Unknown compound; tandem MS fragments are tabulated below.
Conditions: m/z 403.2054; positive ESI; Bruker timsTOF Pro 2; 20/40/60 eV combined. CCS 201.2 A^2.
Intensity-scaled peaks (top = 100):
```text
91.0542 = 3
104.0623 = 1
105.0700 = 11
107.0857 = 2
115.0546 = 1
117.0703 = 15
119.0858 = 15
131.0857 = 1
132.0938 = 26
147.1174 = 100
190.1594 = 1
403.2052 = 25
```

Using [M+H]+, the arithmetic 403.2054 - 1.0073 gives 402.1981 Da for M.
Mass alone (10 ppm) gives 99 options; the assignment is C22H30N2O3S, error +1.0 ppm, RDBE 9.
Interpreting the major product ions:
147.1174 C11H15+, loss of C11H16N2O3S
132.0938 C10H12+, loss of C12H19N2O3S
119.0858 C9H11+, loss of C13H20N2O3S
117.0703 C9H9+, loss of C13H22N2O3S
105.0700 C8H9+, loss of C14H22N2O3S
91.0542 C7H7+, loss of C15H24N2O3S; benzyl/tropylium
This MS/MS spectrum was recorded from Cc1ccc(S(C)(=O)=O)cc1NC(=O)CN(C)Cc1ccc(C(C)(C)C)cc1, which has the formula C22H30N2O3S.
